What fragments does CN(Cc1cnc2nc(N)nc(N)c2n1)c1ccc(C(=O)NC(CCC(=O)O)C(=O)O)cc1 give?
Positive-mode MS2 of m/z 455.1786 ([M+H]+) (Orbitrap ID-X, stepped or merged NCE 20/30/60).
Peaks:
intense: [175.073; 308.126; 134.060]
moderate: [176.081]
faint: [177.089; 133.051; 160.062]
